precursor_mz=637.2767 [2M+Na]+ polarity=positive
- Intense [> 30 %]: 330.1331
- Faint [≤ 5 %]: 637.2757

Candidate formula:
C17H17N5O
Instrument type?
Bruker timsTOF Pro 2
Which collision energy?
20 eV
CCS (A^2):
267.4
